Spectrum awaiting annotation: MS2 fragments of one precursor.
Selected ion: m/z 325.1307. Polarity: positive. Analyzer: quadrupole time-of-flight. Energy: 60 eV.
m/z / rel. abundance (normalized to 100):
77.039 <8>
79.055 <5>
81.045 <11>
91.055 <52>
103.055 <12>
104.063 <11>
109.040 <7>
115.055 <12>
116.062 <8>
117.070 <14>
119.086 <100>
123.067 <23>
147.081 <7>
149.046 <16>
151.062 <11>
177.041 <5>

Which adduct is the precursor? [M+H]+. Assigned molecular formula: C17H16N4O3. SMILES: Cc1cc2c(cc1C)OC(C(=O)Nc1nnc(-c3ccoc3)[nH]1)C2.
